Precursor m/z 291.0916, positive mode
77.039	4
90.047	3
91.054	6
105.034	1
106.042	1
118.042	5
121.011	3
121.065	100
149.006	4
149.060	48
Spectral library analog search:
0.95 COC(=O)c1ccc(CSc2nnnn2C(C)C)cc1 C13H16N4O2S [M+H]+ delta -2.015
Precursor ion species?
[M+H]+
What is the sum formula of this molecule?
C13H14N4O2S
Structure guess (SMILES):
COC(=O)c1ccc(CSc2nnnn2C2CC2)cc1
Instrument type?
Bruker timsTOF Pro 2
Collision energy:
40 eV
CCS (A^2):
165.6
